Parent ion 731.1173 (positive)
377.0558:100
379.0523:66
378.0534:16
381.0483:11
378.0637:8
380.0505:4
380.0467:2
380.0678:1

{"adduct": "[2M+Na]+", "neutral_mass": "354.0650", "formula": "C15H16Cl2N4O2", "precursor_ion": "C30H32Cl4N8NaO4+", "instrument": "Bruker timsTOF Pro 2", "collision_energy": "20 eV", "ccs": "247.1"}
